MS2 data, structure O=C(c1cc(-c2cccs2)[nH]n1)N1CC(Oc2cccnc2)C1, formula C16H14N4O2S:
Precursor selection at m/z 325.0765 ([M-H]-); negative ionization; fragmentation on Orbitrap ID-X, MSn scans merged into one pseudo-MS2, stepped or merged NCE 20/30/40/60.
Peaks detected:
peaks <- data.frame(mz = c(325.075, 230.039, 203.028, 187.033, 149.018, 107.991, 94.030, 66.035, 65.014, 41.998, 41.003, 40.019),
  intensity = c(14.8, 16.3, 5.9, 4.4, 5.2, 2.1, 100.0, 20.2, 5.6, 4.5, 2.2, 2.8),
  label = c("C16H13N4O2S-", "C11H8N3OS-", "C10H7N2OS-", NA, "C7H5N2S-", NA, "C5H4NO-", "C4H4N-", "C3HN2-", "CNO-", "C2HO-", "C2H2N-"))
